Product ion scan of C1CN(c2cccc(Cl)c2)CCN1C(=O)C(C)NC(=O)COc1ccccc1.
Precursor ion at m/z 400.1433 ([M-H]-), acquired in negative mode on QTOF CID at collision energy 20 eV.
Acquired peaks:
strong (>30%): 400.144 [C21H23ClN3O3-] 195.069 [C10H12ClN2-] 93.035 [C6H5O-] 266.106 [C13H17ClN3O-]
medium (5-30%): 342.138 [C19H21ClN3O-] 306.102 [C15H17ClN3O2-] 303.091 239.059 204.104
weak (<5%): 223.064 [C11H12ClN2O-] 245.085 281.071 204.065 [C11H10NO3-]
